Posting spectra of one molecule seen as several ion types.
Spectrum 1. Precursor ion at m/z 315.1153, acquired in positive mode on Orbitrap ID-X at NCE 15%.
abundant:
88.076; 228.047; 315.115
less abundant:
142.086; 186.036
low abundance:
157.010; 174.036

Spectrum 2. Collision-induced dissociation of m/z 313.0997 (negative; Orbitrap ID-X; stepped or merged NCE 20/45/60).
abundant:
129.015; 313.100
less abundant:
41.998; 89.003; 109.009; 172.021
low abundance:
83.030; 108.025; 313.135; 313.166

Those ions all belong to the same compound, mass 314.1080 from 315.1153 as [M+H]+; 314.1070 from 313.0997 as [M-H]-.
1. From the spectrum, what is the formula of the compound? C14H16F2N2O4
2. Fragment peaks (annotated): from the [M+H]+ precursor, 228.047 C10H8F2NO3+; 186.036 C8H6F2NO2+; 157.010 C7H3F2O2+; 142.086 C7H12NO2+; 88.076 C4H10NO+
3. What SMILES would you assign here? O=C(NCCC(=O)N1CCOCC1)c1c(F)ccc(O)c1F
